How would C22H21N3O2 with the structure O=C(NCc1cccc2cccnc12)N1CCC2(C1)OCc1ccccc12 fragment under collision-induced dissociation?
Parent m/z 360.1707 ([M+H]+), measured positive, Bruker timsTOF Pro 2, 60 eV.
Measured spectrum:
91.0546	3
115.0546	7
129.0702	4
131.0861	3
141.0577	5
142.0657	100
158.0970	3
CCS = 190.9
